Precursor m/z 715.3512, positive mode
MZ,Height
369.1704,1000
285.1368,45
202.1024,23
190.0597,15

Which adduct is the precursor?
[2M+Na]+
Theoretical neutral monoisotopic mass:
346.1805
Molecular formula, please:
C18H23FN4O2
Assign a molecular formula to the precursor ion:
C36H46F2N8NaO4+
Unsaturation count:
9
MS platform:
Bruker timsTOF Pro 2
Energy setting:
40 eV
CCS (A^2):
262.6
